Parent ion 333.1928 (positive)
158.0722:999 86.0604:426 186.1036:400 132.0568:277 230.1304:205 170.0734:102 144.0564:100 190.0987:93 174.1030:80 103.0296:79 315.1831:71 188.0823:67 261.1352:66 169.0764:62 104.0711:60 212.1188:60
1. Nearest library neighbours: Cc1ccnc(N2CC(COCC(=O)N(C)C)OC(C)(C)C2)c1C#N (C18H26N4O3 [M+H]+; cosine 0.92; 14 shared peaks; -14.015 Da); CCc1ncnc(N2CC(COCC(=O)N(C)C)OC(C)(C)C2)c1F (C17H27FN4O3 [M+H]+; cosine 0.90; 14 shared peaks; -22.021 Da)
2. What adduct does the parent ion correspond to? [M+H]+
3. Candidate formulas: C17H24N4O3 (+2.1 ppm), C15H21FN8 (-5.4 ppm), C14H28N4O3S (-8.1 ppm), C15H23F3N4O (+9.4 ppm), C14H25F5N2O (-9.6 ppm); 24 CHNOPSFCl formulas within 10 ppm
4. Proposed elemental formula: C17H24N4O3
5. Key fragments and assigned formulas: 230.1304 C13H16N3O+, 190.0987 C10H12N3O+, 186.1036 C11H12N3+, 170.0734 C10H8N3+, 158.0722 C9H8N3+, 144.0564 C8H6N3+, 132.0568 C7H6N3+, 86.0604 C4H8NO+
6. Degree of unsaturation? 8
7. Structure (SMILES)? N(C)(C)C(=O)COCC1CN(c2ncccc2C#N)CC(C)(C)O1
8. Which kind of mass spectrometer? Bruker timsTOF Pro 2
9. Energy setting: 40 eV
10. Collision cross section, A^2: 177.2
